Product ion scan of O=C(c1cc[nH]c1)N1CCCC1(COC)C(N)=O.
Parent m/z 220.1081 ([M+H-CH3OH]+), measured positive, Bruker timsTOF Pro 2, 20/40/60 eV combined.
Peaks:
[220.107]=1.00 <C11H14N3O2+>
[127.087]=0.10 <C6H11N2O+>
[124.051]=0.50
[98.070]=0.63
[96.056]=0.07
[94.029]=0.75 <C5H4NO+>
[69.044]=0.17 <C3H5N2+>
